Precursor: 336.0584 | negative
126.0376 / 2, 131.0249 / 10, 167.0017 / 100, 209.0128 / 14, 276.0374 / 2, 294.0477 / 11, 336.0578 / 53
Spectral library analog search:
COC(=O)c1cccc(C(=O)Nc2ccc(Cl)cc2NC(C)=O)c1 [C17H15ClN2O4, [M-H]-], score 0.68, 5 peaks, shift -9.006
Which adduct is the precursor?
[M-H]-
Formula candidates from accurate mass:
C8H7F4N9O2 (-0.6 ppm), C15H16ClN3O2S (+1.5 ppm), C10H17Cl2N7S (+4.0 ppm), C12H17ClF5NS (-10.0 ppm); 95 CHNOPSFCl formulas within 10 ppm
Which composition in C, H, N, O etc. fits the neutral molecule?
C15H16ClN3O2S
Characteristic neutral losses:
C2H2O (ketene) to 294.0477
Structure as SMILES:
CC(=O)Nc1ccc(Cl)cc1NC(=O)c1cnc(C(C)C)s1
Instrument:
Bruker timsTOF Pro 2
Energy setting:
20/40/60 eV combined
CCS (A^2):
180.4
